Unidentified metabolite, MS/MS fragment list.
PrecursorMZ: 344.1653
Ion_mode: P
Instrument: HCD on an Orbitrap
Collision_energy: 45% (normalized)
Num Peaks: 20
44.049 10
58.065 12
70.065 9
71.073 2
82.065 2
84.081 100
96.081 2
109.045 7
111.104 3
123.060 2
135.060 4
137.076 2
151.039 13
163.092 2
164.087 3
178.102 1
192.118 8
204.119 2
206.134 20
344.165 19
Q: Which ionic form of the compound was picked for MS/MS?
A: [M+H]+
Q: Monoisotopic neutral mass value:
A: 343.1584
Q: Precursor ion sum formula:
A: C20H23FNO3+
Q: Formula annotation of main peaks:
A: 206.134 C13H17FN+, 192.118 C12H15FN+, 151.039 C8H7O3+, 109.045 C7H6F+, 84.081 C5H10N+, 70.065 C4H8N+, 58.065 C3H8N+, 44.049 C2H6N+
Q: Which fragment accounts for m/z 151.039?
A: C8H7O3+
Q: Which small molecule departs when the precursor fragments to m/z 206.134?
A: C7H6O3
Q: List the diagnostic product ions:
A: 109.045 = fluorobenzyl; 84.081 = tetrahydropyridinium (piperidine type)
Q: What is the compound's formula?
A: C20H22FNO3
Q: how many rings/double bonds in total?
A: 10
Q: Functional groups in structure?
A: tertiary amine; benzene ring; piperidine; aryl fluoride
Q: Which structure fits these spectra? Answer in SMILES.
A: CN1CCC(c2ccc(F)cc2)C(COc2ccc3c(c2)OCO3)C1
Q: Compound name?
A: N-Methylparoxetine
